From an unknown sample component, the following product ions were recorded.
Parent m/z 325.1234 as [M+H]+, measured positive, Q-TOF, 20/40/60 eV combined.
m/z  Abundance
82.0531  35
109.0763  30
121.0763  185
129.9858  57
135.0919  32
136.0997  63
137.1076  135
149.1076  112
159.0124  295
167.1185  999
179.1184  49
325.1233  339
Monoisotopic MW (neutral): 324.1153. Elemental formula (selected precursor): C15H19ClFN4O+. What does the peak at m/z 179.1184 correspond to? C10H15N2O+. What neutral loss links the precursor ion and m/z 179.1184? C5H4ClFN2. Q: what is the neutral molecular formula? C15H18ClFN4O. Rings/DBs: 8. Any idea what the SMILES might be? CCn1ccnc1C1OCCC1CNc1ncc(Cl)cc1F.
